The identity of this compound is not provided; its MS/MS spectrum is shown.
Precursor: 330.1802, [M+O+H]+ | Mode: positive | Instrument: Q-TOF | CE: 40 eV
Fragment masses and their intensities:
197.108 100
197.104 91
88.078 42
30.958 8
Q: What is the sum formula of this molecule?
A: C18H23N3O2
Q: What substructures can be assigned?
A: amide; tertiary amine; nitrile; benzene ring; morpholine; pyrrolidine
Q: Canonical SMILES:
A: CC1CN(Cc2ccc(C#N)cc2)CC1C(=O)N1CCOCC1
